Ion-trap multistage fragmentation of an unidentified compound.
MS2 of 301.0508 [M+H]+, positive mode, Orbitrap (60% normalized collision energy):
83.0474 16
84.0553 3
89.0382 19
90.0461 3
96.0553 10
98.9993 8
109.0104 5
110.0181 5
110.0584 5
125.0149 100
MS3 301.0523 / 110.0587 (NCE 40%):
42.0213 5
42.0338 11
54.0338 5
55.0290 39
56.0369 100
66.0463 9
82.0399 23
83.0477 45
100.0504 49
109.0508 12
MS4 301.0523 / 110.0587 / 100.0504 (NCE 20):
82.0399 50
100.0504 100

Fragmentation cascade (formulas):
C11H14ClN4O2S+, minus C7H8ClO2S gives C4H6N4+
1. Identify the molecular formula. C11H13ClN4O2S
2. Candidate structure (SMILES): Cc1ccc(Cl)cc1S(=O)(=O)NCCc1ncn[nH]1
